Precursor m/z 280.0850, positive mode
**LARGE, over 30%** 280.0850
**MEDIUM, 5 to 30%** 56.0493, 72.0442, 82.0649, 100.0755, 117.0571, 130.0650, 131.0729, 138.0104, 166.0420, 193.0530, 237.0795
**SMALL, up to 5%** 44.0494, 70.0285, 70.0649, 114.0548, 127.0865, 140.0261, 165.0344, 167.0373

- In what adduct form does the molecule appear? [M+H]+
- What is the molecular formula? C13H14ClN3O2
- Fragment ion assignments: 237.0795 C12H14ClN2O+; 117.0571 C8H7N+; 100.0755 C5H10NO+
- What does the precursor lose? CHNO (isocyanic acid) to 237.0795
- Give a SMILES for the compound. O=C1N=C(N2CCOCC2)CN1c1ccc(Cl)cc1
- Name: Imepitoin
- MS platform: Orbitrap ID-X
- Collision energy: stepped or merged NCE 20/45/60
